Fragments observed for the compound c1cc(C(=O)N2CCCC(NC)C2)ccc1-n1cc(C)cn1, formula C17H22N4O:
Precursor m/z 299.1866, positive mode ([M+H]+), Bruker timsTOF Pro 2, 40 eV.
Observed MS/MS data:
128.0627 (2), 130.0663 (6, C9H8N+), 142.0535 (4, C9H6N2+), 156.0687 (2, C10H8N2+), 157.0767 (20, C10H9N2+), 185.0718 (100, C11H9N2O+)
